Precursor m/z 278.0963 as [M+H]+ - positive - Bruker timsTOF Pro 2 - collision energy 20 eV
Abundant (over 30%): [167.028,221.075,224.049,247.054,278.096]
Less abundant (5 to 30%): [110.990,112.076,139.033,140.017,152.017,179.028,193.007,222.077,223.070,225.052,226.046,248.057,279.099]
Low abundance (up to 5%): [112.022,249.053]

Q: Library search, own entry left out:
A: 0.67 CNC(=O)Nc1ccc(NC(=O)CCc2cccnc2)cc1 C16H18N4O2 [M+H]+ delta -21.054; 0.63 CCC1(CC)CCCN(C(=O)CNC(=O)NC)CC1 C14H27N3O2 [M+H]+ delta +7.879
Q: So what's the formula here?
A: C13H15N3O2S
Q: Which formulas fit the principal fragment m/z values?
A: 247.054 C12H11N2O2S+; 224.049 C9H10N3O2S+; 167.028 C7H7N2OS+
Q: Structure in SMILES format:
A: CN(CC1CC1)C(=O)Nc1cc(-c2cccs2)on1
